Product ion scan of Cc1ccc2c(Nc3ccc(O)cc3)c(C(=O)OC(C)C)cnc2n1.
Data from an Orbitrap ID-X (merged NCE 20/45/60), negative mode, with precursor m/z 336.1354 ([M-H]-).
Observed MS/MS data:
220.087	3
247.074	12
248.082	68
249.090	12
250.098	44
275.069	8
276.077	14
293.080	5
294.088	2
336.135	100
